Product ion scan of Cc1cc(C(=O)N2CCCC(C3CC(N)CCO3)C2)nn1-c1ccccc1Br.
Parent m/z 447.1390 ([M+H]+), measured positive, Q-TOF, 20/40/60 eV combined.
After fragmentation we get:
strong (>30%): 262.9819 447.1394
medium (5-30%): 155.0608 358.0558
weak (<5%): 129.0581 156.0683 280.9927 374.0893 400.1023 429.1283 430.1151
CCS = 190.9
